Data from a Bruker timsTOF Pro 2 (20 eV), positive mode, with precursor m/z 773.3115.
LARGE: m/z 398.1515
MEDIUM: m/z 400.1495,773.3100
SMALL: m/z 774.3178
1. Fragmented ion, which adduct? [2M+Na]+
2. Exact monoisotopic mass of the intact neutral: 375.1617
3. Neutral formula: C19H25N3O3S
